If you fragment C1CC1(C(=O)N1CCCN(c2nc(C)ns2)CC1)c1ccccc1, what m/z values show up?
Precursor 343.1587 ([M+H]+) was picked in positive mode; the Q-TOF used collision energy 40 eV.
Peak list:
mass: 91.0551, 115.0551, 117.0708
I(rel): 7, 18, 100
ion: C7H7+, C9H7+, C9H9+
